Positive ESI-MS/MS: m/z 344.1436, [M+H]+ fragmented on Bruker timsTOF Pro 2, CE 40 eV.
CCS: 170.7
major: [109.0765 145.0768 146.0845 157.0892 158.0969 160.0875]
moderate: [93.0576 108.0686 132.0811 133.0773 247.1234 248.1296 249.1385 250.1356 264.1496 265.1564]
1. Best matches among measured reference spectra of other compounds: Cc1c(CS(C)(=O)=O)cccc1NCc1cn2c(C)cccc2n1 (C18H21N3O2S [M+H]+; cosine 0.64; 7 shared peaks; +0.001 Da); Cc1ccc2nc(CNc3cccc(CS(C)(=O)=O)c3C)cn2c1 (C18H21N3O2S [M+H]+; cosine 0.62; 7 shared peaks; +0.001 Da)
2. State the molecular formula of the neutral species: C18H21N3O2S
3. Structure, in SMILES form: Cc1ccc2ncc(CNc3cccc(CS(C)(=O)=O)c3C)n2c1
